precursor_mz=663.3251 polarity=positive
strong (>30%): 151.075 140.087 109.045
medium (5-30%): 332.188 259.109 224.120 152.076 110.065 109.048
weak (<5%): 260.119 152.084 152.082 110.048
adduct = [2M+H]+
neutral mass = 331.1584
formula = C19H22FNO3
precursor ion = C38H45F2N2O6+
fragments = 151.075 C9H11O2+, 140.087 C8H11FN+, 109.045 C7H6F+
diagnostic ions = 109.045 = fluorobenzyl
name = 3-(3,4-dimethoxyphenyl)-N-[(2-fluorophenyl)methyl]-N-methylpropanamide
smiles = COc1ccc(CCC(=O)N(C)Cc2ccccc2F)cc1OC
instrument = Bruker timsTOF Pro 2
collision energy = 60 eV
ccs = 257.2
